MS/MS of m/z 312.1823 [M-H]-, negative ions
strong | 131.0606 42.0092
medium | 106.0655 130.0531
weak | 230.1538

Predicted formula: C17H23N5O. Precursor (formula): C17H22N5O-. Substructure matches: amide, benzene ring. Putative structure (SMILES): Cc1ccc(-n2nnnc2CNC(=O)CCC2CCCC2)cc1. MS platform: Orbitrap ID-X. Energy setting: 60% (normalized).
